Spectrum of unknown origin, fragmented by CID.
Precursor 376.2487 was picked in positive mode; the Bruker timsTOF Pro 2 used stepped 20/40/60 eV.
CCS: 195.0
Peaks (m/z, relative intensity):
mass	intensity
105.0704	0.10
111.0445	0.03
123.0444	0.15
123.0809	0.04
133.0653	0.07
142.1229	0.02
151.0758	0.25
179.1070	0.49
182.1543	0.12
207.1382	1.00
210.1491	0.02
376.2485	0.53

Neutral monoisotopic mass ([M+H]+): 376.2487 - 1.0073 = 375.2414 Da
23 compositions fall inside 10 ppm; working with C22H33NO4 (+1.2 ppm; RDBE 7).
Annotated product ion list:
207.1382 C13H19O2+, loss of C9H15NO2
182.1543 C11H20NO+, loss of C11H14O3
179.1070 C11H15O2+, loss of C11H19NO2
151.0758 C9H11O2+, loss of C13H23NO2
133.0653 C9H9O+, loss of C13H25NO3
123.0809 C8H11O+, loss of C14H23NO3
123.0444 C7H7O2+, loss of C15H27NO2
105.0704 C8H9+, loss of C14H25NO4
Solution: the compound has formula C22H33NO4 and SMILES CCOc1ccc(C(C)(C)C(=O)N2CCC3(CCCOC3)C2)cc1OCC.
